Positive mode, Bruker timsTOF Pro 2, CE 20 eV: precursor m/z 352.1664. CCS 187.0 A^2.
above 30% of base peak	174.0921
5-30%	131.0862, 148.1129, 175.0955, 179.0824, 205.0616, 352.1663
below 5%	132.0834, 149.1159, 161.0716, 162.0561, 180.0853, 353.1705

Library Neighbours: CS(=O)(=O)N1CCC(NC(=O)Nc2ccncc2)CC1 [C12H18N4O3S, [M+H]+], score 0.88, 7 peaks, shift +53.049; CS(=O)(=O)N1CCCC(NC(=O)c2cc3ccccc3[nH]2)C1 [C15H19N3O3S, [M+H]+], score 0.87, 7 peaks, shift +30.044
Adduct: [M+H]+
Neutral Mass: 351.1583
Candidate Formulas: C20H21N3O3 (+2.4 ppm), C15H30ClN3S2 (+6.1 ppm), C15H27F2N3S2 (-6.6 ppm); 51 CHNOPSFCl formulas within 10 ppm
Formula: C20H21N3O3
Rdbe: 12
Smiles: CC1c2ccccc2CCN1C(=O)NCCn1c(=O)oc2ccccc21
